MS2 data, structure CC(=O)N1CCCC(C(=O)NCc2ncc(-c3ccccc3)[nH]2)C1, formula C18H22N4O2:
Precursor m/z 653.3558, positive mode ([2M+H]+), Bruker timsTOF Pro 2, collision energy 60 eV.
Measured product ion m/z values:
MID (5-30%): 171.1150, 327.1802 [C18H23N4O2+]. HIGH (30-100%): 154.0870 [C8H12NO2+], 157.0770 [C10H9N2+].
